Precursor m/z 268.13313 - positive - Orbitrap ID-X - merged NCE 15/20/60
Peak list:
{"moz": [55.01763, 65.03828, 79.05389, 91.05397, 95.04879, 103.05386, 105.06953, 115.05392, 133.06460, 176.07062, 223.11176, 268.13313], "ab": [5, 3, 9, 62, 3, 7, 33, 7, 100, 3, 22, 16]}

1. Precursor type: [M+H]+
2. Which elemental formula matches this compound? C17H17NO2
3. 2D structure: O=C(NCc1ccccc1)C1OCCc2ccccc21
